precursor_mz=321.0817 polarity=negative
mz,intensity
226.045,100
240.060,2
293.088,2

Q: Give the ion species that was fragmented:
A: [M-H]-
Q: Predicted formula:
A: C17H14N4OS
Q: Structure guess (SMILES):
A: Cc1ocnc1CNc1ncnc2sc(-c3ccccc3)cc12
Q: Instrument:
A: Orbitrap ID-X
Q: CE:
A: NCE 30%
